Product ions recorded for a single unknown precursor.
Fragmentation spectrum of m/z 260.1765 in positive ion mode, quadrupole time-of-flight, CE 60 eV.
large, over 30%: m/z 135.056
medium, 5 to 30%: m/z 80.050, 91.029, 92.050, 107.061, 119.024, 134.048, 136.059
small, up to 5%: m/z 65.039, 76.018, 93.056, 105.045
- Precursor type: [M+H]+
- What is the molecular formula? C15H21N3O
- Which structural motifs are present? urea; pyridine; pyrrolidine
- What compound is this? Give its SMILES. Cc1ccc(NC(=O)N2CCC(C3CCC3)C2)cn1
- What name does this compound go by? 3-cyclobutyl-N-(6-methylpyridin-3-yl)pyrrolidine-1-carboxamide
